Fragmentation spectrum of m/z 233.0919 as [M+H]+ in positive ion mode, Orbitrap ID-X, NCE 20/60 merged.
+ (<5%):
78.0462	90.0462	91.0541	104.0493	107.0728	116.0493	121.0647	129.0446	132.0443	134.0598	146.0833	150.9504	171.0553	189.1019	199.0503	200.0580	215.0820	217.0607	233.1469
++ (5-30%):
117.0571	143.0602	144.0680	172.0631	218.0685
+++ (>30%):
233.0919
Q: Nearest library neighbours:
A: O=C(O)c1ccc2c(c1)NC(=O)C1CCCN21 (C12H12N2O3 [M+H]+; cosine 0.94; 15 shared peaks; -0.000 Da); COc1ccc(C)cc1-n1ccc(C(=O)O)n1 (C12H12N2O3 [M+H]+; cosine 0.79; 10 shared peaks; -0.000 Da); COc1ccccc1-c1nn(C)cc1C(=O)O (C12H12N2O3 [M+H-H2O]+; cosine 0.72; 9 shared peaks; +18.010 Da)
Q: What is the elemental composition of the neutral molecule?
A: C12H12N2O3
Q: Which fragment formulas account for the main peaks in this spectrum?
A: 218.0685 C11H10N2O3+; 172.0631 C10H8N2O+; 171.0553 C10H7N2O+; 144.0680 C9H8N2+; 143.0602 C9H7N2+
Q: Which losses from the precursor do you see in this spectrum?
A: CH3 (a methyl radical) to 218.0685
Q: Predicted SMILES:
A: COc1ccc(C)cc1-n1cnc(C(=O)O)c1
